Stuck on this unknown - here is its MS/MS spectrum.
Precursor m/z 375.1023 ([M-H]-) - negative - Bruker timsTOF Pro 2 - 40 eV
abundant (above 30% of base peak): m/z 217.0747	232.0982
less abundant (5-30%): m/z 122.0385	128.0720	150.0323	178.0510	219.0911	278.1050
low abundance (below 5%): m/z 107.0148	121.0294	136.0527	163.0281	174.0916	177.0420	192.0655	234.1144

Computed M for [M-H]-: 375.1023 + 1.0073 = 376.1096
Mass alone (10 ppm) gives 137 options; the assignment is C18H20N2O5S, error +0.8 ppm, RDBE 10.
Fragment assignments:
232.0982 C13H14NO3-, loss of C5H5NO2S
178.0510 C9H8NO3-, loss of C9H11NO2S
150.0323 C8H6O3-, loss of C10H13N2O2S
128.0720 C6H10NO2-, loss of C12H9NO3S
122.0385 C7H6O2-, loss of C11H13N2O3S
Proposed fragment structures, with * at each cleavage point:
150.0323 *Oc1ccc(C(*)=O)cc1OC
128.0720 *N1CCC(C(=O)O)CC1
122.0385 *Oc1ccc(*)cc1OC
Note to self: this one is COc1cc(C(=O)N2CCC(C(=O)O)CC2)ccc1OCc1cscn1, C18H20N2O5S.
